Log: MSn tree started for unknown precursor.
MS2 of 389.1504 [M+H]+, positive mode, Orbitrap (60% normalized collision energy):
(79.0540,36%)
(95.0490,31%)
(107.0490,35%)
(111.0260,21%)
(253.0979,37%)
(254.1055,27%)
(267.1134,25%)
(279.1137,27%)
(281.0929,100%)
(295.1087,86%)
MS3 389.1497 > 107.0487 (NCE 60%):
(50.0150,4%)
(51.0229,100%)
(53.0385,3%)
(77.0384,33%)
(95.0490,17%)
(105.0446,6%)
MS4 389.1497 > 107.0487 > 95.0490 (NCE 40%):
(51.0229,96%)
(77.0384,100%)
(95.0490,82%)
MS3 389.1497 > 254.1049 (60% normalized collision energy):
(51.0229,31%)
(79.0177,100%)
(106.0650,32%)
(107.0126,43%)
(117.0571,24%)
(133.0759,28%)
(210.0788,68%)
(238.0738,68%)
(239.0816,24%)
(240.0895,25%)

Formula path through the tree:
C23H21N2O4+ -(C16H14N2O3)-> C7H7O+ -(C)-> C6H7O+
C23H21N2O4+ -(C8H7O2)-> C15H14N2O2+
Formula: C23H20N2O4
Smiles: COc1ccc2oc(-c3cccc(NC(=O)COc4ccccc4)c3C)nc2c1
